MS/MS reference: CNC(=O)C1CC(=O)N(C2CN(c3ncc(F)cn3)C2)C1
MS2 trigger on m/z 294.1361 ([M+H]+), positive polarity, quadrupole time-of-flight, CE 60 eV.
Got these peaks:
S [> 30 %]:
97.020 [C4H2FN2+], 99.036 [C4H4FN2+], 126.048 [C5H5FN3+], 152.063 [C7H7FN3+]
M [5–30 %]:
77.014 [C4HN2+], 98.028 [C4H3FN2+], 113.039, 115.031, 122.061, 124.031 [C5H3FN3+], 125.051 [C6H6FN2+], 151.055, 164.063 [C8H7FN3+]
W [≤ 5 %]:
84.025, 112.032 [C4H3FN3+], 114.046 [C4H5FN3+]
CCS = 157.8
